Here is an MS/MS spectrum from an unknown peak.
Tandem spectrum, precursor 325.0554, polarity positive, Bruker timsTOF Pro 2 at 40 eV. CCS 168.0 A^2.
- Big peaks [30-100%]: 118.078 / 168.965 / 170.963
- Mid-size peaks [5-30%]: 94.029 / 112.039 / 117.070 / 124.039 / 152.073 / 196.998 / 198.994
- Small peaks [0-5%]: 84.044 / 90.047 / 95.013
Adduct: [M+H]+
Formula: C14H17BrN2O2
Smiles: C1C(C(N)=O)C1C(=O)NCC(C)c1ccc(Br)cc1
